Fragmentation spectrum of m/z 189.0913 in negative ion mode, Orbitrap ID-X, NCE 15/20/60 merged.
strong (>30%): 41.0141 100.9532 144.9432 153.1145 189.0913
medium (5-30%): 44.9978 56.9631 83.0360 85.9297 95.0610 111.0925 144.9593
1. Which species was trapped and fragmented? [M+Cl]-
2. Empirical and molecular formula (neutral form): C7H14N4
3. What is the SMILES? CCC(C)(C)N=C(N)NC#N
4. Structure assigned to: Guancydine
